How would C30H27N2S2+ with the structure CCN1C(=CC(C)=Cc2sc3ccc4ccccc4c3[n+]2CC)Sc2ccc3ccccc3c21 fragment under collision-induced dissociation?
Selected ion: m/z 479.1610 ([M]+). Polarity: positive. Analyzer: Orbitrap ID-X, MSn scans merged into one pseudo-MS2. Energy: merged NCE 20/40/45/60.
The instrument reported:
252.0844 (100), 237.0610 (66), 198.0373 (47), 236.0531 (27), 115.0542 (20), 204.0810 (15), 238.0688 (14), 154.0651 (13), 479.1628 (12), 159.0264 (12), 44.9794 (9), 158.0186 (9), 250.0688 (7), 199.0451 (7), 219.1045 (6), 218.0966 (5), 212.0537 (5), 203.0731 (5), 223.0452 (4), 176.0622 (4)
